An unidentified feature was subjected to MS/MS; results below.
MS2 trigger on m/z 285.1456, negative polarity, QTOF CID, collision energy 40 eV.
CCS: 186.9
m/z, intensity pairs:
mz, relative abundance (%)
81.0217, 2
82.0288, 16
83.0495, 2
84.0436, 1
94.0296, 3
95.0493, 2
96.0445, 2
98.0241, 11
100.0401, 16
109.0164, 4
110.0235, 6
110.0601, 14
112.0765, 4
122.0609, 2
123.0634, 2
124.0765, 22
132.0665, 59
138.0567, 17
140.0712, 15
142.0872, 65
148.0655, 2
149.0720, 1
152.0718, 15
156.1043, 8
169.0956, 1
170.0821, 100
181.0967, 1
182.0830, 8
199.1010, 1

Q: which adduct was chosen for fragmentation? [M-H]-. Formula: C13H22N2O5. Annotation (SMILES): C(C)(C)N1CC(C(=O)NC(CCOC)C(=O)O)CC1=O.
